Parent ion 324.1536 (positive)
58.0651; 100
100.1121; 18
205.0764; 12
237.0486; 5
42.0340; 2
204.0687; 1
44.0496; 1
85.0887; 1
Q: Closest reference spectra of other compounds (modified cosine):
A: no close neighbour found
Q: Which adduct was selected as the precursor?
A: [M+H]+
Q: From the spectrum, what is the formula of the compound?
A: C19H21N3S
Q: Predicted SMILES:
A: CC(CN(C)C)CN1c2ccccc2Sc2ccc(C#N)cc21
Q: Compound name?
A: Cyamemazine
Q: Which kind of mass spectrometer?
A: Orbitrap ID-X
Q: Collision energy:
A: NCE 60
